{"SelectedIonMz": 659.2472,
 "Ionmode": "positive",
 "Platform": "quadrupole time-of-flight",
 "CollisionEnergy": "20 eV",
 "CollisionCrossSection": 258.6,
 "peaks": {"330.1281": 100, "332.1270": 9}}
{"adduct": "[2M+H]+", "formula": "C17H19N3O2S"}
